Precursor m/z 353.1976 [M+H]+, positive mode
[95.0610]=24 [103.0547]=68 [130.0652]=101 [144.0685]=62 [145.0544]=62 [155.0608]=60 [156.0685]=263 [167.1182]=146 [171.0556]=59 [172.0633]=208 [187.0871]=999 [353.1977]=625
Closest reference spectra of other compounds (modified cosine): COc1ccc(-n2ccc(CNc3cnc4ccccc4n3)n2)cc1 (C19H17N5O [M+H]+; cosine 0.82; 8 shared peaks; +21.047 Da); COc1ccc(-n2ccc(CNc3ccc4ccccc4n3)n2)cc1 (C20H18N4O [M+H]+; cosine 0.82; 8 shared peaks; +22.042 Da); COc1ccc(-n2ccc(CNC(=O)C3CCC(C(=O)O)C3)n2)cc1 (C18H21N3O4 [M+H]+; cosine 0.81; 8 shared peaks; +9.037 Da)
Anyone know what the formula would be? C20H24N4O2
Give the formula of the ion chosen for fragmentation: C20H25N4O2+
Which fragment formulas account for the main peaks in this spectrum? 187.0871 C11H11N2O+, 172.0633 C10H8N2O+, 167.1182 C9H15N2O+, 156.0685 C10H8N2+, 130.0652 C9H8N+
What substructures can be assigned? methoxy, benzene ring, pyridine, pyrazole
Structure, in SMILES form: COc1cccc2c(NCC3CCCOC3c3ccnn3C)nccc12
Which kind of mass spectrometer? Bruker timsTOF Pro 2
CE: 20/40/60 eV combined
Collision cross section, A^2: 182.6
